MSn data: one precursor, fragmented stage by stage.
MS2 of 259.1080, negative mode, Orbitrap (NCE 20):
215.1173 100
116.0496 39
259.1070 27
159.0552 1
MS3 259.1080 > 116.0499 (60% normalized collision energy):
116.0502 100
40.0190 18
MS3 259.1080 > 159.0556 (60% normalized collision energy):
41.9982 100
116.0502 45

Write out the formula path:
C14H15N2O3- -(C6H9NO3)-> C8H6N-
C14H15N2O3- -(C5H8O2)-> C9H7N2O-
Precursor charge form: [M-H]-. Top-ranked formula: C14H16N2O3. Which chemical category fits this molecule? Amino acids, peptides, and analogues. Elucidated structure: N(C(=O)c1cc2ccccc2[nH]1)C(CCC)C(=O)O.
